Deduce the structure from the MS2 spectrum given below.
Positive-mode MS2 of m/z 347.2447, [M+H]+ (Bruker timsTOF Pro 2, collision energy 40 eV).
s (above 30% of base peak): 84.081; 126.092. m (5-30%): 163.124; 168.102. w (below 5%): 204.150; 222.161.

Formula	C19H30N4O2
Groups	amide, piperidine, pyrrolidine, pyrazole
Smiles	CC(=O)N1CCCCC1CC(=O)N1CCCC1c1c(C)nn(C)c1C
